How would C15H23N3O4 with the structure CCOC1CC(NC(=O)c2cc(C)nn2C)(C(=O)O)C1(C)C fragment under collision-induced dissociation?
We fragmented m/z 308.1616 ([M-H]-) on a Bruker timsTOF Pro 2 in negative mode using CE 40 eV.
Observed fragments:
94.066:4 95.061:100 107.038:20 122.062:23 149.059:10 164.083:29 202.099:6 208.072:3
